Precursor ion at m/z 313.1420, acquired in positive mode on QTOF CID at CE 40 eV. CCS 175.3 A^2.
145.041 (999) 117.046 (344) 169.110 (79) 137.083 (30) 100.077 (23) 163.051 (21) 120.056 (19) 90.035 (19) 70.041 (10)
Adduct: [M+H]+
Formula: C15H16N6O2
Precursor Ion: C15H17N6O2+
Fragments: 169.110 C7H13N4O+, 145.041 C8H5N2O+, 117.046 C7H5N2+
Name: 5-[(2S,4R)-4-methoxy-1-{1H-pyrrolo[3,2-c]pyridine-2-carbonyl}pyrrolidin-2-yl]-1H-1,2,4-triazole
Smiles: COC1CC(c2ncn[nH]2)N(C(=O)c2cc3cnccc3[nH]2)C1
